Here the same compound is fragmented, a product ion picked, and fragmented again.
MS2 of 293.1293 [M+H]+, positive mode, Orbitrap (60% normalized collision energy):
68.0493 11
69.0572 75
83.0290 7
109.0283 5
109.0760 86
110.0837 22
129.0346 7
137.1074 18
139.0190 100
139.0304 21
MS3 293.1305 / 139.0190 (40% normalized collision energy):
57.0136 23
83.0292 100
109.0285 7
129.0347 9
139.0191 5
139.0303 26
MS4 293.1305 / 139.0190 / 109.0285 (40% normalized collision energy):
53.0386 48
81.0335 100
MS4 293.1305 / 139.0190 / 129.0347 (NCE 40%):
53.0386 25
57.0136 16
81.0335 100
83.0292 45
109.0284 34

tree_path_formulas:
C15H18FN2O3+, minus C8H14N2O gives C7H4FO2+
1. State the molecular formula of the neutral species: C15H17FN2O3
2. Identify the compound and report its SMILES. Cc1n[nH]c(C)c1CCCOc1cc(C(=O)O)ccc1F
3. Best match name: Acoramidis
